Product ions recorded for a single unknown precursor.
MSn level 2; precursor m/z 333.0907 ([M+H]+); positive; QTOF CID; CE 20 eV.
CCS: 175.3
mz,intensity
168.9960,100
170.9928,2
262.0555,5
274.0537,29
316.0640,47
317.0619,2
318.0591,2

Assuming [M+H]+, what neutral mass results? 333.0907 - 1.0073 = 332.0834 Da.
Elemental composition C16H16N2O4S (+1.0 ppm, RDBE 10), picked from 86 formulas within 10 ppm.
Fragments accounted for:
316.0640 C16H14NO4S+, loss of ammonia (H3N)
274.0537 C14H12NO3S+, loss of C2H5NO
262.0555 C13H12NO3S+, loss of C3H5NO
168.9960 C7H5O3S+, loss of C9H12N2O
Assign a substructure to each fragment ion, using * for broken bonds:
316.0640 *C(=O)CCN(C(=O)c1ccc(C(=O)OC)s1)c1ccccc1
274.0537 *CN(C(=O)c1ccc(C(=O)OC)s1)c1ccccc1
262.0555 *N(C(=O)c1ccc(C(=O)OC)s1)c1ccccc1
168.9960 *C(=O)c1ccc(C(=O)OC)s1
Our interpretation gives methyl 5-[(2-carbamoylethyl)(phenyl)carbamoyl]thiophene-2-carboxylate (C16H16N2O4S): COC(=O)c1ccc(C(=O)N(CCC(N)=O)c2ccccc2)s1
